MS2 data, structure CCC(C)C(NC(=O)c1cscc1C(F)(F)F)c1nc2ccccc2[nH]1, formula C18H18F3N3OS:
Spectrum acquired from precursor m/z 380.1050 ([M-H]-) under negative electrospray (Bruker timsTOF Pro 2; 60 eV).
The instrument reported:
80.9807 [0.75] 110.9707 [0.26] 117.0457 [0.23] 130.0527 [0.15] 130.9765 [0.36] 144.0557 [0.08] 150.9835 [1.00] 155.0596 [0.02] 170.0851 [0.28] 185.1087 [0.48] 220.0089 [0.05]
